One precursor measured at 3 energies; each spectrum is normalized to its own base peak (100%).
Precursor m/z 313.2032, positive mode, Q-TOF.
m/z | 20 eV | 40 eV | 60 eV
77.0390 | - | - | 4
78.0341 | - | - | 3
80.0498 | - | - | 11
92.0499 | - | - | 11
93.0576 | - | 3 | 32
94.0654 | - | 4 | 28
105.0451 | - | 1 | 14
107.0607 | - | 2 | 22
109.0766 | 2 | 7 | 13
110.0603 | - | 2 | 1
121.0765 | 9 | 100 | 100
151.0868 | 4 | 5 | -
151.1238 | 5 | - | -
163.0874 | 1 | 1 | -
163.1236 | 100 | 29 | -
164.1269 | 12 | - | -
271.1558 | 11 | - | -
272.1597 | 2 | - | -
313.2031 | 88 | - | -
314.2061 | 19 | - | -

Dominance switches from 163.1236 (C10H15N2+) to 121.0765 (C7H9N2+) across the collision energy range.
ADDUCT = [M+H]+
FRAGMENTS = 271.1558 C15H19N4O+, 163.1236 C10H15N2+, 121.0765 C7H9N2+, 109.0766 C6H9N2+, 107.0607 C6H7N2+, 105.0451 C6H5N2+, 94.0654 C6H8N+, 93.0576 C6H7N+
FORMULA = C18H24N4O
SMILES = CC(=O)Nc1cccc(NCc2ccc(N(C)C(C)C)nc2)c1
